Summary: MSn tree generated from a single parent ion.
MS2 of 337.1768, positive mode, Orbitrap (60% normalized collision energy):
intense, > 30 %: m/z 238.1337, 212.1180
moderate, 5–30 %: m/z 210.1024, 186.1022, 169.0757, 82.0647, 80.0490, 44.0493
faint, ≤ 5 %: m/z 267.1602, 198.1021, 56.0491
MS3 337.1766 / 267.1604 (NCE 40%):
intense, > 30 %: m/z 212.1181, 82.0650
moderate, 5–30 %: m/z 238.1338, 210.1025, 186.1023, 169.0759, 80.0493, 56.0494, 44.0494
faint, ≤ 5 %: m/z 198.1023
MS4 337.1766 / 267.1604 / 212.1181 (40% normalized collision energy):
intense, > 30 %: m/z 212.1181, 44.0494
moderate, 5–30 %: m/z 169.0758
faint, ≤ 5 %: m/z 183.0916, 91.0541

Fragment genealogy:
C18H21N6O+, minus C2H2N2O gives C16H19N4+, minus C3H5N gives C13H14N3+
Q: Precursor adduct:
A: [M+H]+
Q: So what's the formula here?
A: C18H20N6O
Q: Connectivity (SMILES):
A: Cc1ccccc1-c1ccc(N2CCN(Cc3nnco3)CC2)nn1
